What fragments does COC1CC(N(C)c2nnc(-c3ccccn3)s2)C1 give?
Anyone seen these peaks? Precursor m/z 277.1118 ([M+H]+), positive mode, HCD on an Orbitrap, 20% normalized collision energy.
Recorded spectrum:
{"m_z": [277.1117,245.0854,85.0647,193.0541,55.0542], "h": [999,188,182,107,37], "ann": ["C13H17N4OS+","C12H13N4S+","C5H9O+","C8H9N4S+","C4H7+"]}
